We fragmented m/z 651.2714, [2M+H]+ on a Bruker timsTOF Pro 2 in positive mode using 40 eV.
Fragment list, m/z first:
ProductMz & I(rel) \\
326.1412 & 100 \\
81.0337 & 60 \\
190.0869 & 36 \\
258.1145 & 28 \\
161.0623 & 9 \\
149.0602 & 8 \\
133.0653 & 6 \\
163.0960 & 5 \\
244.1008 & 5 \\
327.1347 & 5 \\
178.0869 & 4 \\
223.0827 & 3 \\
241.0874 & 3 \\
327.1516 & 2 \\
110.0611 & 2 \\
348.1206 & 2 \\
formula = C19H19NO4
smiles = Cc1ccc(OCC(=O)N(Cc2ccco2)Cc2ccco2)cc1
